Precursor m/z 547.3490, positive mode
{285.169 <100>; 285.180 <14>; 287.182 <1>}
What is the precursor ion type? [2M+Na]+. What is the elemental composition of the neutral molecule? C14H22N4O. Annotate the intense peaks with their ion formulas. 285.169 C14H22N4NaO+. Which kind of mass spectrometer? Bruker timsTOF Pro 2. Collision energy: 20 eV. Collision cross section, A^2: 235.8.
